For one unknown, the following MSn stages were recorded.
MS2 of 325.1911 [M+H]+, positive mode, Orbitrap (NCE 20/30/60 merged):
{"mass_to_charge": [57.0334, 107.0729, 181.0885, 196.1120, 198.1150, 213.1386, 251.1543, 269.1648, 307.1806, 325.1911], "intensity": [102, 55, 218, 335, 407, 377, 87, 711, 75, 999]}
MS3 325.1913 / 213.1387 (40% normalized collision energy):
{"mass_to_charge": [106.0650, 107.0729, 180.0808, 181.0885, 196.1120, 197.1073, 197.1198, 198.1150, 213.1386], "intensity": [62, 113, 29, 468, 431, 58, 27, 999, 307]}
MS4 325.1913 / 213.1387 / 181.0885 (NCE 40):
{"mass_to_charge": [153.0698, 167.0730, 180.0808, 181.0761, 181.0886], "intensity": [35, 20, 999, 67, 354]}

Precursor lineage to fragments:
C20H25N2O2+, minus C6H8O2 gives C14H17N2+, minus CH6N gives C13H11N+
1. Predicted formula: C20H24N2O2
2. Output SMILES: CCC(=O)Nc1ccc(-c2ccc(NC(=O)CC)c(C)c2)cc1C
